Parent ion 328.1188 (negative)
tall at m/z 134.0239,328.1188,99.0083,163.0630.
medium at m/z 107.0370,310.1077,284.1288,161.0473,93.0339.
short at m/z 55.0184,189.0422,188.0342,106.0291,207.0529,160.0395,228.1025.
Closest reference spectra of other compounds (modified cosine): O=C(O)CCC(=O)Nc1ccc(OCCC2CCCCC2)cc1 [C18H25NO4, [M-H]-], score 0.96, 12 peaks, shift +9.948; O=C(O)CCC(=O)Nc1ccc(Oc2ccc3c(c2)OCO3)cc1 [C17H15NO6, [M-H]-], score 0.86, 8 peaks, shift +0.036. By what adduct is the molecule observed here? [M-H]-. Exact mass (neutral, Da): 329.1263. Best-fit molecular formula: C18H19NO5. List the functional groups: carboxylic acid, amide, benzene ring. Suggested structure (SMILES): C(CC(=O)O)C(=O)Nc1ccc(OCCOc2ccccc2)cc1. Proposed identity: 4-oxo-4-[4-(2-phenoxyethoxy)anilino]butanoic acid. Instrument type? Orbitrap ID-X. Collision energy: stepped or merged NCE 20/30/60.
